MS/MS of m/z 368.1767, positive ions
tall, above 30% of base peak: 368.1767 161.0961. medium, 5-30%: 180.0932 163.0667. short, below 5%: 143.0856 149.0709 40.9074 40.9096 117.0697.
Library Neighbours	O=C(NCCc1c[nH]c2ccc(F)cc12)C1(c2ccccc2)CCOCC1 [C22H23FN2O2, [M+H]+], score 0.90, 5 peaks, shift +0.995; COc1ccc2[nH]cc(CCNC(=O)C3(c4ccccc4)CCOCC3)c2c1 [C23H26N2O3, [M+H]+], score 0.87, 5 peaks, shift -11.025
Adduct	[M+H]+
Formula	C21H22FN3O2
Precursor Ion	C21H23FN3O2+
Fragments	180.0932 C9H11FN3+, 163.0667 C9H8FN2+, 161.0961 C11H13O+
Groups	amide, benzene ring, imidazole, aryl fluoride
Smiles	c1cc2c(cc1F)nc(CNC(=O)C1(c3ccccc3)CCOCC1)n2C
Name	N-[(5-fluoro-1-methyl-1H-1,3-benzodiazol-2-yl)methyl]-4-phenyloxane-4-carboxamide
Instrument	Orbitrap ID-X
Collision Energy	NCE 20%
